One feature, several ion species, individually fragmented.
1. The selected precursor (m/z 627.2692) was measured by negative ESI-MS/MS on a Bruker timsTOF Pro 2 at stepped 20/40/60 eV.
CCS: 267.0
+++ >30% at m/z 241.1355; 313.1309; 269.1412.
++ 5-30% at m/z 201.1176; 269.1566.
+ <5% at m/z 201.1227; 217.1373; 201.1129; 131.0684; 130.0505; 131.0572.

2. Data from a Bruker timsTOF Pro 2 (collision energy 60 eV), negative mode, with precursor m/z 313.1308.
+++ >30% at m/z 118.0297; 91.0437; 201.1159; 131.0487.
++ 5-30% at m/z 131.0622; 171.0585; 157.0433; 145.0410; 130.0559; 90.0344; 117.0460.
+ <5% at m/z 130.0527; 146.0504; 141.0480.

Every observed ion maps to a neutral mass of 314.1382 from 627.2692 as [2M-H]-; 314.1381 from 313.1308 as [M-H]-.
1. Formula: C16H18N4O3
2. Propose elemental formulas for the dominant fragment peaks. from the [2M-H]- precursor, 313.1309 C16H17N4O3-; 269.1412 C15H17N4O-
3. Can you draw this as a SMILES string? CC(CC(=O)Nc1ccc(-n2cc(C(=O)O)nn2)cc1)C1CC1
